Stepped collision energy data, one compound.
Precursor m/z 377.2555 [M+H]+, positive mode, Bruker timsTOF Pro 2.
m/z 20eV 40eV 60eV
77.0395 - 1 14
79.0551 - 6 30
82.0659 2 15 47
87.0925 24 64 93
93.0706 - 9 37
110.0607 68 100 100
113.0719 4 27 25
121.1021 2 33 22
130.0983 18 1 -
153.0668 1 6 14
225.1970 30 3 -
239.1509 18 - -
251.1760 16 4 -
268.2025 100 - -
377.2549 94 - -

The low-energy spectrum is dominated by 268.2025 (C14H26N3O2+), the high-energy spectrum by 110.0607 (C6H8NO+).
1. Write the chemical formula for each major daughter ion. 268.2025 C14H26N3O2+; 251.1760 C14H23N2O2+; 239.1509 C11H19N4O2+; 225.1970 C13H25N2O+; 153.0668 C7H9N2O2+; 130.0983 C5H12N3O+; 121.1021 C9H13+; 113.0719 C5H9N2O+
2. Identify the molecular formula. C20H32N4O3
3. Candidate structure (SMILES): CCc1ncc(CNC(=O)N2CCN(C(=O)CCC3CCCCC3)CC2)o1
4. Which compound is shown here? 4-(3-cyclohexylpropanoyl)-N-[(2-ethyl-1,3-oxazol-5-yl)methyl]piperazine-1-carboxamide
